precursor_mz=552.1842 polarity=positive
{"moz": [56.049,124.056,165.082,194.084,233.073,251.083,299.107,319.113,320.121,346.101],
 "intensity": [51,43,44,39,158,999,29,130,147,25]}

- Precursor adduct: [M+H]+
- From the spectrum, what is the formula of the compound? C31H23F2N5O3
- What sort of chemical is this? Benzenoids > Benzene and substituted derivatives > Anilides
- Can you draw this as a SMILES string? c1ccccc1-c1c[nH]c2nccc(Oc3ccc(NC(=O)c4c(C)n(C)n(-c5ccc(F)cc5)c4=O)cc3F)c12
- MS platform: Orbitrap ID-X
- Collision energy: NCE 45%
